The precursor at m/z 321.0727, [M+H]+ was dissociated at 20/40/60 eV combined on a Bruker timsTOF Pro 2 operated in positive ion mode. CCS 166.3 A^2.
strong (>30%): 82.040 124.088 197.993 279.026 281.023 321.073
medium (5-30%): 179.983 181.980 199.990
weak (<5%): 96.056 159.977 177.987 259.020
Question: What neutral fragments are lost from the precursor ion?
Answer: C3H6 (propene) to 279.026
Question: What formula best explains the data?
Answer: C12H12ClF3N4O
Question: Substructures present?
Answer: pyridine; trifluoromethyl; aryl chloride
Question: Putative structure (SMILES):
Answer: CC(C)n1ncnc1Cn1cc(C(F)(F)F)cc(Cl)c1=O
